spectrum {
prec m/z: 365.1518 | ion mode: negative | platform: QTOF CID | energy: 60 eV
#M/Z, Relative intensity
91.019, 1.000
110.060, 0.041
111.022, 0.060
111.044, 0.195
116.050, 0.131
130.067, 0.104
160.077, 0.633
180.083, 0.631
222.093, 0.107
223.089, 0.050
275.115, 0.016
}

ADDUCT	[M-H]-
NEUTRAL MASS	366.1591
CANDIDATE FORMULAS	C18H23FN2O5 (-0.1 ppm), C14H19F5N6 (-0.2 ppm), C9H25F2N6O5P (-0.4 ppm), C21H22F4O (-4.4 ppm); 80 CHNOPSFCl formulas within 10 ppm
FORMULA	C18H23FN2O5
PRECURSOR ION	C18H22FN2O5-
SMILES	O=C(O)CC1(NC(=O)c2ccc(N3CCOCC3)c(F)c2)CCOCC1
